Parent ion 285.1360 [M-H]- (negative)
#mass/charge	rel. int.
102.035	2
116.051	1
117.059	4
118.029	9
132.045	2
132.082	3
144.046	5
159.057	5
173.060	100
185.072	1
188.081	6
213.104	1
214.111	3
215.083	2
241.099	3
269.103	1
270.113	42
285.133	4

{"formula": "C15H18N4O2", "fragments": "270.113 C14H14N4O2-; 188.081 C10H10N3O-; 159.057 C9H7N2O-", "groups": "amide, pyridine, pyrazole", "smiles": "Cn1[nH]c(=O)c2c(C(=O)NCC3CC3)cc(C3CC3)nc21", "instrument": "Bruker timsTOF Pro 2", "collision_energy": "40 eV", "ccs": "172.6"}
